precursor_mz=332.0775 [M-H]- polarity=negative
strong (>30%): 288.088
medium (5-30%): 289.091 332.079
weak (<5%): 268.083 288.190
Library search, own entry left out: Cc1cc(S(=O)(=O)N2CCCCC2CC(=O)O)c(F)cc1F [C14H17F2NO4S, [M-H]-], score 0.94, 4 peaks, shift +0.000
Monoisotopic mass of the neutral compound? 333.0846
Candidate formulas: C14H17F2NO4S (+0.4 ppm), C11H12N9O2P (-1.1 ppm), C11H16ClN5O5 (+2.3 ppm), C13H15N7S2 (+5.2 ppm), C10H13F2N7O2S (+8.5 ppm); 72 CHNOPSFCl formulas within 10 ppm
What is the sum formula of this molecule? C14H17F2NO4S
Connectivity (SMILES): O=C(O)CC1CCCCN1S(=O)(=O)c1cccc(C(F)F)c1
Title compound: 2-{1-[3-(difluoromethyl)benzenesulfonyl]piperidin-2-yl}acetic acid
MS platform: Bruker timsTOF Pro 2
Collision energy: 20 eV
CCS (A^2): 167.2
